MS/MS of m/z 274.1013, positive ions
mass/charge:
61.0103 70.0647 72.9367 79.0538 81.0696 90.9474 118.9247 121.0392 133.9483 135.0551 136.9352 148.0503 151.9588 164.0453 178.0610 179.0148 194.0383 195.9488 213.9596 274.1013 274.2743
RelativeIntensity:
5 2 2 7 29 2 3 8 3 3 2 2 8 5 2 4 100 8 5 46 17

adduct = [M+H-H2O]+
neutral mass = 291.1041
formula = C14H17N3O2S
fragments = 194.0383 C8H8N3OS+; 81.0696 C6H9+; 79.0538 C6H7+
rdbe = 8
groups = alcohol; thioether; pyridine; pyrimidine
smiles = CSc1ncc2ccc(=O)n(C3CCCC3(C)O)c2n1
name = 8-((1S,2S)-2-Hydroxy-2-methylcyclopentyl)-2-(methylthio)pyrido[2,3-d]pyrimidin-7(8H)-one
instrument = Orbitrap ID-X
collision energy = NCE 20/30/60 merged
